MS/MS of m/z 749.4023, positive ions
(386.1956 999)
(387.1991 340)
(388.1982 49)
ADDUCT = [2M+Na]+
FORMULA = C21H25N5O
INSTRUMENT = Bruker timsTOF Pro 2
COLLISION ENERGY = 40 eV
CCS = 275.1
